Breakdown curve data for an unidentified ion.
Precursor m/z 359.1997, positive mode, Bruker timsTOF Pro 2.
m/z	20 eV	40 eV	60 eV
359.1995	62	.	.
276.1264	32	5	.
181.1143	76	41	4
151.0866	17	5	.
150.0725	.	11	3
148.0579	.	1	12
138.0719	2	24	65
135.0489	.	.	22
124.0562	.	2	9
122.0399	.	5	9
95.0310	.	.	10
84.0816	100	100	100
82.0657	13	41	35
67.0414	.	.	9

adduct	[M+H]+
fragments	276.1264 C13H15FN5O+; 181.1143 C10H14FN2+; 150.0725 C9H9FN+; 138.0719 C8H9FN+; 135.0489 C8H6FN+; 95.0310 C6H4F+; 84.0816 C5H10N+; 82.0657 C5H8N+
formula	C18H23FN6O
smiles	O=C(c1cn(C2CCNCC2)nn1)N1CCN(c2ccc(F)cc2)CC1
